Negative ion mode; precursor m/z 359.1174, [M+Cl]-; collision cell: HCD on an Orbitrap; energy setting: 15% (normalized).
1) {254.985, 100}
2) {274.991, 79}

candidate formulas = C14H23F3N2OS (-1.0 ppm), C19H20N2O3 (+1.9 ppm), C17H22F2N2S (+2.5 ppm), C9H21FN8O2S (-3.8 ppm), C11H24N4O5S (+3.9 ppm); 20 CHNOPSFCl formulas within 5 ppm
formula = C19H20N2O3
groups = amide; lactam; methoxy; benzene ring
smiles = COc1cc(CC(=O)Nc2cccc3c2CCNC3=O)ccc1C
